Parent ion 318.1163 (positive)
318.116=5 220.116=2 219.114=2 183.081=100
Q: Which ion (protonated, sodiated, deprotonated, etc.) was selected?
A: [M+H]+
Q: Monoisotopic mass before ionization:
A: 317.1086
Q: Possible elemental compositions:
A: C15H13F2N5O (+0.7 ppm), C10H19N7OS2 (-0.7 ppm), C17H19NO3S (+1.4 ppm), C14H17F2NO5 (+4.9 ppm), C13H15N7OS (+9.9 ppm); 49 CHNOPSFCl formulas within 10 ppm
Q: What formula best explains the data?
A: C17H19NO3S
Q: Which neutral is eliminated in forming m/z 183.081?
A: C4H9NO2S
Q: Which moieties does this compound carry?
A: sulfone; secondary amine; benzene ring
Q: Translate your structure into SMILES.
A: O=S1(=O)CCC(NCc2cccc(Oc3ccccc3)c2)C1
Q: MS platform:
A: Bruker timsTOF Pro 2
Q: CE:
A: 20 eV
Q: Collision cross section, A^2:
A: 181.5
